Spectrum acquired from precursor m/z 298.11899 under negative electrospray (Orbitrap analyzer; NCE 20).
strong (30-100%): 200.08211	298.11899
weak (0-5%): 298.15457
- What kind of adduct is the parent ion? [M-H]-
- Give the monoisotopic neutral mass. 299.1270
- Possible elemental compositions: C11H18ClN7O (+0.4 ppm), C11H26ClN3S2 (+2.0 ppm), C16H17N3O3 (-2.4 ppm); 15 CHNOPSFCl formulas within 5 ppm
- Chemical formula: C16H17N3O3
- What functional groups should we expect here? amide, benzene ring
- Structure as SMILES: O=C(Nc1cccc(-c2noc(C3CCCO3)n2)c1)C1CC1
